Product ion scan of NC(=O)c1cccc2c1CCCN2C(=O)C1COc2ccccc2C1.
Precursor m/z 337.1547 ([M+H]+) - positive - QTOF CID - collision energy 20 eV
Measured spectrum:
Strong: [177.1026 [C10H13N2O+], 337.1542 [C20H21N2O3+]]
Medium: [133.0652 [C9H9O+], 134.0967 [C9H12N+]]
Weak: [160.0760 [C10H10NO+], 203.0804 [C11H11N2O2+], 294.1496 [C19H20NO2+]]
CCS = 254.7
